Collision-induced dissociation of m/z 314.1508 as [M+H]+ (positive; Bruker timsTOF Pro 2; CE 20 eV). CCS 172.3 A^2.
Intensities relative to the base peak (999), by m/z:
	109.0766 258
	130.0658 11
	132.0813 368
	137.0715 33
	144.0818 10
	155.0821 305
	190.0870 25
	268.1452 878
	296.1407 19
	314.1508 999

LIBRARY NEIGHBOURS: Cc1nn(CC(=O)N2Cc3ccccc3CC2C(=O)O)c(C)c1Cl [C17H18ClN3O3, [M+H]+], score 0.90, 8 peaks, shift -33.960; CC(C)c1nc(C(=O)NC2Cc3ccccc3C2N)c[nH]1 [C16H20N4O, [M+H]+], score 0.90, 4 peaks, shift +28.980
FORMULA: C17H19N3O3
FRAGMENTS: 268.1452 C16H18N3O+; 137.0715 C7H9N2O+; 132.0813 C9H10N+; 109.0766 C6H9N2+
RDBE: 10
GROUPS: carboxylic acid, amide, benzene ring, pyrazole
SMILES: Cc1cc(C)n(CC(=O)N2Cc3ccccc3CC2C(=O)O)n1
